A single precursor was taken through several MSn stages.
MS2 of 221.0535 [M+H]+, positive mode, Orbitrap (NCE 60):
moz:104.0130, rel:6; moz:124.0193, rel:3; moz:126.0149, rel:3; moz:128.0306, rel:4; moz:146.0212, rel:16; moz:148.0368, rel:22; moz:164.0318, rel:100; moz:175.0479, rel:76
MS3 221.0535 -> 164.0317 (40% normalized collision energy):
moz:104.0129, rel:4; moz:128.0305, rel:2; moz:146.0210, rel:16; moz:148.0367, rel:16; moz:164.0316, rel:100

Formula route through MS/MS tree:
C8H8F3N2O2+ -(C2H3NO)-> C6H5F3NO+
Q: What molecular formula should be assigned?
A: C8H7F3N2O2
Q: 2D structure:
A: O=C(O)CNc1ccc(C(F)(F)F)cn1
